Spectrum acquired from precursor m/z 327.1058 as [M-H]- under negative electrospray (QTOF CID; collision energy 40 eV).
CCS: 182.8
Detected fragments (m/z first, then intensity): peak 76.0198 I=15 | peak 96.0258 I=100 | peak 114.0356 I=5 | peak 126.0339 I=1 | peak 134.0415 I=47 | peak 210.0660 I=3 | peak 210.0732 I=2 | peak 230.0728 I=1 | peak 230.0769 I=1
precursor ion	C17H13F2N4O-
fragments	210.0660 C12H8N3O-, 96.0258 C5H3FN-, 76.0198 C5H2N-
formula	C17H14F2N4O
groups	amide; benzene ring; pyridine; pyrazole; aryl fluoride
smiles	O=C(NCCc1ccn(-c2ccc(F)cc2)n1)c1cncc(F)c1
